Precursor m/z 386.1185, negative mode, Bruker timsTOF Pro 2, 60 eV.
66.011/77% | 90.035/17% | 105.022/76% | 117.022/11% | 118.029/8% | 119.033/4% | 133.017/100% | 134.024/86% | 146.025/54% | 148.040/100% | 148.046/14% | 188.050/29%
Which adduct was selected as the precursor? [M-H]-
Exact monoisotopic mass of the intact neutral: 387.1253
Formula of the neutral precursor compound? C19H21N3O4S
Give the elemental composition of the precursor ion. C19H20N3O4S-
Assigned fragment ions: 66.011 C2N3-
Connectivity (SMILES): COc1ccc(-c2nnc(S(=O)(=O)Cc3cc(C)cc(C)c3)[nH]2)c(OC)c1
